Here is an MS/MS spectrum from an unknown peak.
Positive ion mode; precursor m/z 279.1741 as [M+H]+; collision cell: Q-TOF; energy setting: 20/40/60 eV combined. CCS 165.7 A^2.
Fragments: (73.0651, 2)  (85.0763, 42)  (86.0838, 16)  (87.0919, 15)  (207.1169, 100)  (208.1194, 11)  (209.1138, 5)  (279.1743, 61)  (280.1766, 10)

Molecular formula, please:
C12H26N2O3S
Output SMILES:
C(C)CCS(=O)(=O)N1CCN(C(C)(C)CO)CC1
